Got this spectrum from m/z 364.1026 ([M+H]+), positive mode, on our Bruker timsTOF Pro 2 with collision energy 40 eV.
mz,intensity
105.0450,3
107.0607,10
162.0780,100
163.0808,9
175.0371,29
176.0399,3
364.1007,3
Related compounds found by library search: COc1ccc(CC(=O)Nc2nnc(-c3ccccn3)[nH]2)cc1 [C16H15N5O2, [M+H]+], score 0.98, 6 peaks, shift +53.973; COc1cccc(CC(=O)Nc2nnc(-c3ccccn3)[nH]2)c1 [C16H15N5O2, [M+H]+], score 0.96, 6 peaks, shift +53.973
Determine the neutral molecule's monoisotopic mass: 363.0943
Which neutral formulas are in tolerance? C15H17ClF3N3O2 (-2.2 ppm), C16H12F3N5O2 (+2.8 ppm), C9H23FN5O3PS2 (-3.0 ppm); 107 CHNOPSFCl formulas within 10 ppm
Molecular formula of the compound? C16H12F3N5O2
Which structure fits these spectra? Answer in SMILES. c1ccc(-c2nnc(NC(=O)Cc3ccc(OC(F)(F)F)cc3)[nH]2)nc1
